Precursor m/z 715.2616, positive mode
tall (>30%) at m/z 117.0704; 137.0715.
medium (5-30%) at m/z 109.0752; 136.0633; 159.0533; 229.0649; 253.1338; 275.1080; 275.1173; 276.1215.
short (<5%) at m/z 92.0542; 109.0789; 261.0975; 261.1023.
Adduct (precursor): [2M+Na]+. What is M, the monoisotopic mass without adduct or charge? 346.1351. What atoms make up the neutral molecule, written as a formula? C18H22N2O3S. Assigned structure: CCS(=O)(=O)Nc1ccc(NC2CCc3ccccc32)cc1OC. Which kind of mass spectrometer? Bruker timsTOF Pro 2. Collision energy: 60 eV. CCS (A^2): 263.4.
